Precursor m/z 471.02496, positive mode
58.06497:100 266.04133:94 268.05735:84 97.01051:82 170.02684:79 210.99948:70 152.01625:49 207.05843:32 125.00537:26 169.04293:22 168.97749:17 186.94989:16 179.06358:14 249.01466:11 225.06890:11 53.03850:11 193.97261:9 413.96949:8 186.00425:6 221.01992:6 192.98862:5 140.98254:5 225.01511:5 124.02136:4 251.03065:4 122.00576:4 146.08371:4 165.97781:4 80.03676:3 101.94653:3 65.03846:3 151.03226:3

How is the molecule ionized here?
[M+H]+
Formula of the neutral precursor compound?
C16H19BrN6O2S2
Tentative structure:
CCN1CCc2c(sc(NC(=S)NC(=O)c3c(Br)cnn3C)c2C(N)=O)C1
Instrument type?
Orbitrap ID-X, MSn scans merged into one pseudo-MS2
Which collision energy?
merged NCE 20/30/40/60
